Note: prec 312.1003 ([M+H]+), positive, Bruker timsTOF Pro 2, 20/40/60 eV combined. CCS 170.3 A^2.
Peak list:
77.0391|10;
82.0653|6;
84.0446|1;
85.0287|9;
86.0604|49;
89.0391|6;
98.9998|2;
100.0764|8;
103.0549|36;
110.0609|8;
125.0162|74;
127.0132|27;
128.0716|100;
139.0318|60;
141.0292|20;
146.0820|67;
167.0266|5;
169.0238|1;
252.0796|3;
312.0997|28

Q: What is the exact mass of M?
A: 311.0924
Q: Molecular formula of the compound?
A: C15H18ClNO4
Q: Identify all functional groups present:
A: carboxylic acid, amide, benzene ring, morpholine, aryl chloride
Q: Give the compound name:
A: 2-{4-[3-(4-chlorophenyl)propanoyl]morpholin-2-yl}acetic acid
Q: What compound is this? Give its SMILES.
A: O=C(O)CC1CN(C(=O)CCc2ccc(Cl)cc2)CCO1
